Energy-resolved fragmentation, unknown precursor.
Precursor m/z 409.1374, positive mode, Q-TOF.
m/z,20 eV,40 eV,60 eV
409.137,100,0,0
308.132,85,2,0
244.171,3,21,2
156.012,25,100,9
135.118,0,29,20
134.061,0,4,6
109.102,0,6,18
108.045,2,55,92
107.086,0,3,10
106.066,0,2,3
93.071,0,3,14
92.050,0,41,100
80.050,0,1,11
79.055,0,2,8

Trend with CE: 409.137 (C18H25N4O3S2+) dominant early, 92.050 (C6H6N+) dominant late.
1. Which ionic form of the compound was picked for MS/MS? [M+H]+
2. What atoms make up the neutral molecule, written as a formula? C18H24N4O3S2
3. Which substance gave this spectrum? 3-cyclohexyl-N-{4-[(1,3,4-thiadiazol-2-yl)sulfamoyl]phenyl}butanamide
4. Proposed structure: CC(CC(=O)Nc1ccc(S(=O)(=O)Nc2nncs2)cc1)C1CCCCC1
